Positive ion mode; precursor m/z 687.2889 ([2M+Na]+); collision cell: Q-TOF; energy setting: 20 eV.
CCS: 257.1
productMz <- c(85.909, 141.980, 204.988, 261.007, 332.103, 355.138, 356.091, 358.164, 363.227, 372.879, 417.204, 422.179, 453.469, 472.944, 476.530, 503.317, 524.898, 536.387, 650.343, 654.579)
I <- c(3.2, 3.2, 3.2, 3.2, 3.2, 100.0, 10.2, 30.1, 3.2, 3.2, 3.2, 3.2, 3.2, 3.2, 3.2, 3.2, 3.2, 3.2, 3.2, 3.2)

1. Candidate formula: C16H20N4O4
2. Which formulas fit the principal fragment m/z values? 355.138 C16H20N4NaO4+
